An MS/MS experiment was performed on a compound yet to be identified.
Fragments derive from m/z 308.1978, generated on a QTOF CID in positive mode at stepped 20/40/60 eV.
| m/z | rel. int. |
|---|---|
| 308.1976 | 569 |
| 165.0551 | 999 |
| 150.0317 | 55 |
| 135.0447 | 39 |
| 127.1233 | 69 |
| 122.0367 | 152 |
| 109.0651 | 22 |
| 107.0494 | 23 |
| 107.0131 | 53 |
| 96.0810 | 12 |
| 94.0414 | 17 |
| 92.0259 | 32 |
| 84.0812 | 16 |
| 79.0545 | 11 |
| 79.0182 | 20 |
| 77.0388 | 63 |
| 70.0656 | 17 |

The [M+H]+ assignment implies a neutral mass of 308.1978 - 1.0073 = 307.1905 Da.
14 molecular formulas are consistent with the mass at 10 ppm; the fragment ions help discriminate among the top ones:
C9H25N9OS +0.8 ppm, 88%
C16H25N3O3 +3.0 ppm, 100%
C14H22FN7 -5.0 ppm, 85%
C11H26ClN7O +5.8 ppm, 91%
Assigned: C16H25N3O3; ppm error +3.0; rings + double bonds 6.
Peak-by-peak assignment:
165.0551 C9H9O3+, loss of C7H17N3
135.0447 C8H7O2+, loss of C8H19N3O; methylenedioxybenzyl or methoxybenzoyl
127.1233 C7H15N2+, loss of C9H11NO3
77.0388 C6H5+, loss of C10H21N3O3; phenyl
Substructures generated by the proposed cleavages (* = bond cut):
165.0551 *C(=O)c1ccc(OC)cc1OC
135.0447 *c1ccc(OC)cc1OC
127.1233 *CC1CN(C)CCN1C
The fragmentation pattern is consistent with COc1ccc(C(=O)NCC2CN(C)CCN2C)c(OC)c1, formula C16H25N3O3.
Stereo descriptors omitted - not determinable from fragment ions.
